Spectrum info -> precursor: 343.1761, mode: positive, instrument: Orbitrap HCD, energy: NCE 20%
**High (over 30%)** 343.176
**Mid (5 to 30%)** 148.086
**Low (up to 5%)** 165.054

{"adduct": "[M+H]+", "formula": "C18H22N4O3", "fragments": "148.086 C8H10N3+", "name": "3,5-dimethoxy-N-methyl-N-[1-(6-methylpyridazin-3-yl)azetidin-3-yl]benzamide", "smiles": "COc1cc(OC)cc(C(=O)N(C)C2CN(c3ccc(C)nn3)C2)c1"}
